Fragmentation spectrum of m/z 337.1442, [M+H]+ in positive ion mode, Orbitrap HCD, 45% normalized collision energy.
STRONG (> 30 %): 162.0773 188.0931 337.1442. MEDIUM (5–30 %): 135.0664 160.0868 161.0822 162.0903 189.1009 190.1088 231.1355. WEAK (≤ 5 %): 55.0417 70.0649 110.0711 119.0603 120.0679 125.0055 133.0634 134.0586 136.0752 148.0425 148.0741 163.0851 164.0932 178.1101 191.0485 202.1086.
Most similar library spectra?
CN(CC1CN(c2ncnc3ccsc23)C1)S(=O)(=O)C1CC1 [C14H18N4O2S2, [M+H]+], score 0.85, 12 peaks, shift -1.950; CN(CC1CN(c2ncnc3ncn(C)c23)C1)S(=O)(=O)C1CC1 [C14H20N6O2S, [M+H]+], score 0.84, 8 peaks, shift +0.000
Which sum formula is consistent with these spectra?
C14H20N6O2S
The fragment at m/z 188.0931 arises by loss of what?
C5H11NO2S
Structure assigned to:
N-methyl-N-[(1-{3-methyl-[1,2,4]triazolo[4,3-b]pyridazin-6-yl}azetidin-3-yl)methyl]cyclopropanesulfonamide
Structure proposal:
Cc1nnc2ccc(N3CC(CN(C)S(=O)(=O)C4CC4)C3)nn12
